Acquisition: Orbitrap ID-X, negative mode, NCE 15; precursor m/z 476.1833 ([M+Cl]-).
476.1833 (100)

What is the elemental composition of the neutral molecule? C25H31NO6
Parent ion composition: C25H31ClNO6-
